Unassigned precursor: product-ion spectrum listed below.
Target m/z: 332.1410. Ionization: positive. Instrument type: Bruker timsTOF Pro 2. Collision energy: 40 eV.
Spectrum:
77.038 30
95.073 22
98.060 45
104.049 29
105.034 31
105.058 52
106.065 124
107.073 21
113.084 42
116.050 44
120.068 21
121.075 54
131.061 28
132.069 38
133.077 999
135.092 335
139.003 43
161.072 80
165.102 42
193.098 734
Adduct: [M+H]+. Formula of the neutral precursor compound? C17H18FN3O3. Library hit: N-(3-fluorophenyl)-2-{[3-(2-methoxyacetamido)phenyl]amino}acetamide. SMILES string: c1ccc(F)cc1NC(=O)CNc1cccc(NC(=O)COC)c1.
